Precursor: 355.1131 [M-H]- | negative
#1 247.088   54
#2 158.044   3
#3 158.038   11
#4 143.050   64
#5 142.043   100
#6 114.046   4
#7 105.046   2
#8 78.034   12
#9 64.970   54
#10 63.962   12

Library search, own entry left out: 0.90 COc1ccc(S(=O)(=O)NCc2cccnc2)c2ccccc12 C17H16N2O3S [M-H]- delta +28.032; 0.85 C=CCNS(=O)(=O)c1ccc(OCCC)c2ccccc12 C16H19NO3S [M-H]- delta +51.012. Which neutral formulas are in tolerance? C14H15F3N6O2 (-1.4 ppm), C19H20N2O3S (+2.6 ppm), C21H21ClO3 (+6.9 ppm); 99 CHNOPSFCl formulas within 10 ppm. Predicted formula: C19H20N2O3S. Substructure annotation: sulfonamide, benzene ring, pyridine. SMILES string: CCCOc1ccc(S(=O)(=O)NCc2cccnc2)c2ccccc12. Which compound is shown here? 4-propoxy-N-[(pyridin-3-yl)methyl]naphthalene-1-sulfonamide. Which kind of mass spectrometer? Bruker timsTOF Pro 2. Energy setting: 60 eV. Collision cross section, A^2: 187.2.
